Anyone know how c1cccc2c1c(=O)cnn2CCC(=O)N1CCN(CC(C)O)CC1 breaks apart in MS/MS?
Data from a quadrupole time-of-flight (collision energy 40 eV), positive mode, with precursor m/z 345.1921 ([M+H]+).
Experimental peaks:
# Major (above 30% of base peak)
159.057 [C9H7N2O+] 199.145 [C10H19N2O2+] 132.045
# Moderate (5-30%)
171.114 [C8H15N2O2+] 156.104 [C8H14NO2+] 147.057 [C8H7N2O+] 169.134 [C9H17N2O+] 201.067 [C11H9N2O2+] 127.124 [C7H15N2+] 145.135 [C7H17N2O+] 181.135 [C10H17N2O+] 124.077 [C7H10NO+]
# Minor (below 5%)
153.103 [C8H13N2O+] 113.072 [C5H9N2O+] 138.093 [C8H12NO+] 143.119 [C7H15N2O+]
CCS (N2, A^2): 174.1
